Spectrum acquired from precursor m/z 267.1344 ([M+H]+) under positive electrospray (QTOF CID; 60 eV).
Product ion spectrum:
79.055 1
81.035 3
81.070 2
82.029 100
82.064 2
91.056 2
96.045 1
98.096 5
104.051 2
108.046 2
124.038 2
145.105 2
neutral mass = 266.1267
fragments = 98.096 C6H12N+, 82.029 C4H4NO+
formula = C13H18N2O4
groups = carboxylic acid, amide, piperidine
smiles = Cc1noc(C)c1C(=O)N1CC(C(=O)O)CCC1C
